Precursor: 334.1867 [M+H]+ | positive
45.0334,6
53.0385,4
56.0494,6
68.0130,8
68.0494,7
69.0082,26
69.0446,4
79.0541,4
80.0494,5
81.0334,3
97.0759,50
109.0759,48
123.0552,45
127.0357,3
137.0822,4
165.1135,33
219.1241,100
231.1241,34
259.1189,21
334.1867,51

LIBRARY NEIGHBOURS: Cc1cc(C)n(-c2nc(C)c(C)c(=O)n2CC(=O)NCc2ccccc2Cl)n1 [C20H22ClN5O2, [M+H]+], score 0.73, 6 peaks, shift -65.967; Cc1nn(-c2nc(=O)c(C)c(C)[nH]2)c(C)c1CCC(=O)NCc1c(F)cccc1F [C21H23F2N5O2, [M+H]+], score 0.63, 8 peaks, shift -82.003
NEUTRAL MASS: 333.1801
CANDIDATE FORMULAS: C13H27ClF3N3O (-0.2 ppm), C10H24N9O2P (+1.1 ppm), C11H23F4N5O2 (+1.9 ppm), C16H23N5O3 (-2.0 ppm), C8H25ClFN9O2 (-2.9 ppm); 12 CHNOPSFCl formulas within 5 ppm
FORMULA: C16H23N5O3
FRAGMENTS: 219.1241 C11H15N4O+, 109.0759 C6H9N2+, 97.0759 C5H9N2+
SMILES: CCc1cc(=O)n(CC(=O)NCCOC)c(-n2nc(C)cc2C)n1
INSTRUMENT: Orbitrap ID-X, MSn scans merged into one pseudo-MS2
COLLISION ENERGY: merged NCE 20/30/40/60
